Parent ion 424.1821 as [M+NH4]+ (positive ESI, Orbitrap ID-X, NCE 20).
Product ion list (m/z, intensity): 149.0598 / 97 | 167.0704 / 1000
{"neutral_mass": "406.1475", "formula": "C17H26O11", "fragments": "167.0704 C9H11O3+, 149.0598 C9H9O2+", "class": "Prenol lipids / Terpene glycosides", "np_class": "Terpenoids > Monoterpenoids", "groups": "ester; alcohol; glycoside", "smiles": "OC1C(CO)OC(OC2OC=CC3(O)C(O)CC(C)(OC(C)=O)C23)C(O)C1O", "name": "8-O-Acetylharpagide"}
